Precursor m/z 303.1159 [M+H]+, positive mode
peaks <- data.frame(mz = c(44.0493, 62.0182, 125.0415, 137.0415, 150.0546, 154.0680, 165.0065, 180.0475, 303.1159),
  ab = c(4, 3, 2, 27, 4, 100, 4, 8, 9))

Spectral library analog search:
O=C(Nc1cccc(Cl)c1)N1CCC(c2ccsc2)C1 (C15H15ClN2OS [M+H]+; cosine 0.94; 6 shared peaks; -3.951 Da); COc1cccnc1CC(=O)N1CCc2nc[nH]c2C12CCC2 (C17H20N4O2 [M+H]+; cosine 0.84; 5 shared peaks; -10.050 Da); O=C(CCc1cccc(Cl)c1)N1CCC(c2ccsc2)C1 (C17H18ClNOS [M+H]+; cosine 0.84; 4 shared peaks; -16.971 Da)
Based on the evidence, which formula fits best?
C16H18N2O2S
Precursor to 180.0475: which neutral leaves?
C7H9NO
Double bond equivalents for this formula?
9
Substructure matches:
methoxy; urea; benzene ring; pyrrolidine; thiophene
Structure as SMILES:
c1(C2CCN(C(=O)Nc3cccc(OC)c3)C2)cccs1
MS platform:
Orbitrap ID-X
Collision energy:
NCE 30
